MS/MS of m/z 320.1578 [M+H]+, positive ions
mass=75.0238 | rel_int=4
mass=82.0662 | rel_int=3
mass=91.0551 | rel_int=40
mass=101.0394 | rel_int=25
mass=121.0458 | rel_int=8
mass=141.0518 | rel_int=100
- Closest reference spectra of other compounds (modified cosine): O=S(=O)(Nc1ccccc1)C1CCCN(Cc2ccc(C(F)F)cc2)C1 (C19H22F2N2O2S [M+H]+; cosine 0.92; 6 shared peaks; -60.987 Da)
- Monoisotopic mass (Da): 319.1496
- Possible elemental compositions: C15H24F2NO2P (-2.3 ppm), C17H19F2N3O (+2.8 ppm), C13H26N3O2PS (+6.9 ppm), C12H22FN5O2S (+8.5 ppm), C11H24ClF2N3O3 (+9.7 ppm); 30 CHNOPSFCl formulas within 10 ppm
- Neutral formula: C17H19F2N3O
- Assign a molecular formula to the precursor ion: C17H20F2N3O+
- State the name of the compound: 2-[(1-{[3-(difluoromethyl)phenyl]methyl}piperidin-4-yl)oxy]pyrazine
- Proposed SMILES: FC(F)c1cccc(CN2CCC(Oc3cnccn3)CC2)c1
- Instrument: Bruker timsTOF Pro 2
- CE: 60 eV
- Collision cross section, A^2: 180.4
